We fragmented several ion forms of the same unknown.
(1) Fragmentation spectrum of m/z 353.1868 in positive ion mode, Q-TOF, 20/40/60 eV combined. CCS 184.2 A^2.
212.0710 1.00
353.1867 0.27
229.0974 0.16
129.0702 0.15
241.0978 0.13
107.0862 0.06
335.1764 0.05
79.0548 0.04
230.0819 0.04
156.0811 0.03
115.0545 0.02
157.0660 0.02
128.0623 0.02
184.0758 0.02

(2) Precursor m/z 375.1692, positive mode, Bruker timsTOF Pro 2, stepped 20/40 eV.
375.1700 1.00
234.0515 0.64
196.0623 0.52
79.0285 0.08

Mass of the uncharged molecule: 352.1795 from 353.1868 as [M+H]+, 352.1800 from 375.1692 as [M+Na]+.
Formula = C21H24N2O3
Fragments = from the [M+H]+ precursor, 335.1764 C21H23N2O2+, 241.0978 C14H13N2O2+, 229.0974 C13H13N2O2+, 212.0710 C13H10NO2+, 107.0862 C8H11+
Smiles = Cc1[nH]c(=O)c(C(=O)NCCC2CC3CCC2O3)cc1-c1ccccc1
